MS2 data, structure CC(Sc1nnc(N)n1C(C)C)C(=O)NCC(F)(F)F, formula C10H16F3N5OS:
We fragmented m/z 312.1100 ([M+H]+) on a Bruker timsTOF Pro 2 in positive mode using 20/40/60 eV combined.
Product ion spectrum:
> 143.0394   1.00
> 312.1105   0.84 <C10H17F3N5OS+>
> 270.0640   0.59 <C7H11F3N5OS+>
> 171.0342   0.59 <C5H7N4OS+>
> 213.0814   0.45 <C8H13N4OS+>
> 117.0233   0.11 <C2H5N4S+>
> 106.0102   0.09 <C3H2F2NO+>
> 126.0151   0.07
> 116.0155   0.06 <C4H6NOS+>
> 84.0559   0.05
> 126.0529   0.03 <C4H7F3N+>
> 84.9857   0.03
Ion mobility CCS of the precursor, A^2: 166.1
